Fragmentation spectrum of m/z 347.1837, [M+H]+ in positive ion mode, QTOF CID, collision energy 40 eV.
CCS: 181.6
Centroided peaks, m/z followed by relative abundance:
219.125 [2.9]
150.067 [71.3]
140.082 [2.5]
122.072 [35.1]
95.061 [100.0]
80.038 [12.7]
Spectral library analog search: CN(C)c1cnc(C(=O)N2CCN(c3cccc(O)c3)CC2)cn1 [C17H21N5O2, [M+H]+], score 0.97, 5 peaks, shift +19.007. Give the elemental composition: C16H22N6O3. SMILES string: CCn1cc(OC2COCC2NC(=O)c2cnc(N(C)C)cn2)cn1.
